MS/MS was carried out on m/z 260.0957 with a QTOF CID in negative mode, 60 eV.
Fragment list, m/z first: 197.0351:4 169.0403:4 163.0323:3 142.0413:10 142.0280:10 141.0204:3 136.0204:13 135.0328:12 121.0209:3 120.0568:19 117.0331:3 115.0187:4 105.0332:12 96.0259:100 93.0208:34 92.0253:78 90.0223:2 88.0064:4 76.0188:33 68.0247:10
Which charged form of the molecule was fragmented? [M-H]-
Formula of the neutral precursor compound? C12H12FN5O
Propose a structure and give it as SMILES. O=C(NC1(c2nnc[nH]2)CCC1)c1cncc(F)c1
